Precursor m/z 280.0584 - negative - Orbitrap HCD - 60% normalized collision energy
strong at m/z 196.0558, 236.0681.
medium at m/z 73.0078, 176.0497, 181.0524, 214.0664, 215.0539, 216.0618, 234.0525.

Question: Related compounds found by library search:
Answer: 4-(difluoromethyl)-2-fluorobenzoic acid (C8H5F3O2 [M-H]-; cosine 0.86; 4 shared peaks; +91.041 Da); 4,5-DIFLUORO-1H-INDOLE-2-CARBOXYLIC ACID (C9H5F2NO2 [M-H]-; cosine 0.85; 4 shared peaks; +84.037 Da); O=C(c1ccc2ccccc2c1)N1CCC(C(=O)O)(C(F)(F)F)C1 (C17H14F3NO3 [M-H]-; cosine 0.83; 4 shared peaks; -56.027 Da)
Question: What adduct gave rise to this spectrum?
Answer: [M-H]-
Question: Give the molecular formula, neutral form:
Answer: C14H10F3NO2
Question: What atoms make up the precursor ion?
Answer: C14H9F3NO2-
Question: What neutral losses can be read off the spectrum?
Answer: CO2 (carbon dioxide) to 236.0681
Question: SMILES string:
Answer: O=C(O)c1ccc(Nc2ccc(C(F)(F)F)cc2)cc1
